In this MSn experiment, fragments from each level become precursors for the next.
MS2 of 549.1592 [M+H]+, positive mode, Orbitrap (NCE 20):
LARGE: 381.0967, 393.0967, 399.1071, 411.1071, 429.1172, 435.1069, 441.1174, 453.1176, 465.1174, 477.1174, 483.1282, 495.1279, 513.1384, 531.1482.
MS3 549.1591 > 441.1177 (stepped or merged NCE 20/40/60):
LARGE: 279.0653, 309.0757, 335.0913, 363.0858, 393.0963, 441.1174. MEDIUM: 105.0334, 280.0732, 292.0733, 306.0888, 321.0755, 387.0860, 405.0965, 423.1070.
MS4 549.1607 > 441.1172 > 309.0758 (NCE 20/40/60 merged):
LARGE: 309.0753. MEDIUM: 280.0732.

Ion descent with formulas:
C26H29O13+ -(C3H8O4)-> C23H21O9+ -(C5H8O4)-> C18H13O5+
Formula: C26H28O13
Np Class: Shikimates and Phenylpropanoids; Flavonoids
Smiles: OC1C(O)COC(c2c(O)c(C3OC(CO)C(O)C(O)C3O)c(O)c3c(=O)cc(-c4ccccc4)oc23)C1O
Name: Chrysin 6-C-glucoside 8-C-arabinoside
